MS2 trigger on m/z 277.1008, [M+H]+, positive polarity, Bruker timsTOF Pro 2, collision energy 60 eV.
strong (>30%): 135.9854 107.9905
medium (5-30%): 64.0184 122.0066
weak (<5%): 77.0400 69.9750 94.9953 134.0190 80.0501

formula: C14H16N2O2S
smiles: N1(C(=O)c2ccc(C#N)s2)CC(C)OC(C2CC2)C1
